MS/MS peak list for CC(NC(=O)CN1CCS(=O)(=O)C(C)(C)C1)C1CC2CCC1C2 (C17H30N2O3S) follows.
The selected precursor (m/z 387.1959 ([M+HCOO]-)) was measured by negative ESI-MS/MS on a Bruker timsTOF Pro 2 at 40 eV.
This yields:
| m/z | Rel. Int. | assignment |
| ----- | ----- | ----- |
| 93.001 | 4 | C2H5O2S- |
| 221.165 | 21 | C13H21N2O- |
| 249.197 | 100 | C15H25N2O- |
| 277.228 | 3 | C17H29N2O- |
| 341.190 | 13 | C17H29N2O3S- |
